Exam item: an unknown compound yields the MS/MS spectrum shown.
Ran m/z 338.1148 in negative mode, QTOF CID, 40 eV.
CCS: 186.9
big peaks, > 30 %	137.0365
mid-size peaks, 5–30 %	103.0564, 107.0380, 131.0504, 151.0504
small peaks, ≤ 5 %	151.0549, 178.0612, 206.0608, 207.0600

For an [M-H]- ion, the uncharged species has mass 338.1148 + 1.0073 = 339.1221 Da.
Within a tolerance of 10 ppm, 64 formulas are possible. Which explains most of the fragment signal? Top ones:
C18H17N3O4 +0.5 ppm, 99%
C11H17N9O2S -1.5 ppm, 100%
C12H18N7O3P +3.5 ppm, 100%
Candidate C18H17N3O4 preferred (+0.5 ppm, RDBE 12); candidates such as C11H17N9O2S achieve the same coverage only with more heteroatom kinds.
Proposed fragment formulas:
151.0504 C7H7N2O2-, loss of C11H9NO2
137.0365 C6H5N2O2-, loss of C12H11NO2
131.0504 C9H7O-, loss of C9H9N3O3
107.0380 C6H5NO-, loss of C12H11N2O3
103.0564 C8H7-, loss of C10H9N3O4
The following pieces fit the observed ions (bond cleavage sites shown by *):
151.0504 *CNc1ccc([N+](=O)[O-])cc1
137.0365 *Nc1ccc([N+](=O)[O-])cc1
131.0504 *c1oc2ccccc2c1C
107.0380 *c1ccc([N+](*)=O)cc1
This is 3-methyl-N-{2-[(4-nitrophenyl)amino]ethyl}-1-benzofuran-2-carboxamide (C18H17N3O4): Cc1c(C(=O)NCCNc2ccc([N+](=O)[O-])cc2)oc2ccccc12
